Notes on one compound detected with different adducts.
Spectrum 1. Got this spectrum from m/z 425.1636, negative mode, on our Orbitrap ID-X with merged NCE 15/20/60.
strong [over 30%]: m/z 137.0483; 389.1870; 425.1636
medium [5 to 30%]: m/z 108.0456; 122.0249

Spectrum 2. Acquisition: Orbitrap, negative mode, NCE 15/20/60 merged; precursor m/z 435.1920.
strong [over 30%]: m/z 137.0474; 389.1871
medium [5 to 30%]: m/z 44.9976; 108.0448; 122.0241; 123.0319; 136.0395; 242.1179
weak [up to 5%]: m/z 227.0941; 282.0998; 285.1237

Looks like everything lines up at 390.1942 from 425.1636 as [M+Cl]-, 390.1938 from 435.1920 as [M+HCOO]- neutral.
FORMULA	C24H26N2O3
FRAGMENTS	from the [M+Cl]- precursor, 389.1870 C24H25N2O3-; 122.0249 C6H4NO2-; 108.0456 C6H6NO-
SMILES	Cc1ccc(COc2cn(CC(=O)NCCc3ccccc3)c(C)cc2=O)cc1
